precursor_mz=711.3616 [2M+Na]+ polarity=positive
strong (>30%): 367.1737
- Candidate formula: C18H24N4O3
- Which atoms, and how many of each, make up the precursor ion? C36H48N8NaO6+
- Top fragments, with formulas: 367.1737 C18H24N4NaO3+
- Instrument: Bruker timsTOF Pro 2
- Energy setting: 20 eV
- Collision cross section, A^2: 265.4
